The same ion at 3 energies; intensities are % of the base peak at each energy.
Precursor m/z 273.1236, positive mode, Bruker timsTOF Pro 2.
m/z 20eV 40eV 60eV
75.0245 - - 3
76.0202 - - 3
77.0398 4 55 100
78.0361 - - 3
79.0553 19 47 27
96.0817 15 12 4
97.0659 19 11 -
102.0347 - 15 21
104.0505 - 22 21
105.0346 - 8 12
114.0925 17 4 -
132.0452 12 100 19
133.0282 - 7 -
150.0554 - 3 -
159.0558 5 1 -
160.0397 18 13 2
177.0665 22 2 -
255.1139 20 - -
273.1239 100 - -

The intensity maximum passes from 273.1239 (C15H17N2O3+) at low energy to 77.0398 (C6H5+) at high energy.
Adduct	[M+H]+
Fragments	255.1139 C15H15N2O2+; 177.0665 C9H9N2O2+; 160.0397 C9H6NO2+; 132.0452 C8H6NO+; 114.0925 C6H12NO+; 105.0346 C7H5O+; 104.0505 C7H6N+; 102.0347 C7H4N+
Formula	C15H16N2O3
Smiles	O=C(Cc1noc2ccccc12)NC1CC2CCC1O2
